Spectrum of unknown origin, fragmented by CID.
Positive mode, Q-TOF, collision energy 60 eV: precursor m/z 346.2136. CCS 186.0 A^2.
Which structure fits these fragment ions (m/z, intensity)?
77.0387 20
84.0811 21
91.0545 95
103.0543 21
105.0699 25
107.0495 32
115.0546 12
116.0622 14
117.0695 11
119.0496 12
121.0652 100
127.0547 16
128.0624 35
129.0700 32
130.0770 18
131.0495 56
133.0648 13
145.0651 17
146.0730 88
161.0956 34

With [M+H]+ as the ion type, we get M = 346.2136 - 1.0073 = 345.2063.
For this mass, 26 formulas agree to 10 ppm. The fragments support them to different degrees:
C19H27N3O3 +3.1 ppm, 100%
C13H28N7O2P +6.1 ppm, 80%
C14H25F2N7O -7.4 ppm, 80%
C24H27NO -8.5 ppm, 100%
C16H29ClFN5 -9.4 ppm, 81%
The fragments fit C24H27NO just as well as C19H27N3O3, but the true formula is C19H27N3O3 (+3.1 ppm, RDBE 8).
Proposed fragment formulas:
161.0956 C11H13O+, loss of C8H15N3O2
146.0730 C8H8N3+, loss of C11H20O3
131.0495 C9H7O+, loss of C10H21N3O2
129.0700 C10H9+, loss of C9H19N3O3
128.0624 C10H8+, loss of C9H20N3O3
121.0652 C8H9O+, loss of C11H19N3O2
91.0545 C7H7+, loss of C12H21N3O3; benzyl/tropylium
Product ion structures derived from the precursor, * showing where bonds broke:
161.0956 *CCC(C*)c1ccc(OC)cc1
121.0652 *C(*)c1ccc(OC)cc1
Assigned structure COc1ccc(C2CCN(C(=O)NC3CCN(C(C)=O)CC3)C2)cc1; molecular formula C19H27N3O3.
